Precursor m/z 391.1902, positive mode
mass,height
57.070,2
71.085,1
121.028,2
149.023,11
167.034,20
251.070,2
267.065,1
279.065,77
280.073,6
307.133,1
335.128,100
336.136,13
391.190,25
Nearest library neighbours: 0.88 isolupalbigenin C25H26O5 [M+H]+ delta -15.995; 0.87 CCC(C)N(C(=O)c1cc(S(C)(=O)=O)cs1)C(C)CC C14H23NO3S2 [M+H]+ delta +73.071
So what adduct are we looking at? [M+H]+
Monoisotopic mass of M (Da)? 390.1831
What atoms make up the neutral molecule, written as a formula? C25H26O4
Best-matching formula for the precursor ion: C25H27O4+
Give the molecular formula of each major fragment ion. 336.136 C21H20O4+; 335.128 C21H19O4+; 279.065 C17H11O4+
Likely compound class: Phenylpropanoids and polyketides > Flavonoids
State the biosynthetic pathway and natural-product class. Shikimates and Phenylpropanoids; Flavonoids
Which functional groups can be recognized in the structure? phenol; benzene ring; prenyl
So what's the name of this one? Licoflavone B
Inferred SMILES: CC(C)=CCc1cc(-c2cc(=O)c3cc(CC=C(C)C)c(O)cc3o2)ccc1O
Family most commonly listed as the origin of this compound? Fabaceae
Which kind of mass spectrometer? Orbitrap ID-X
CE: 45% (normalized)
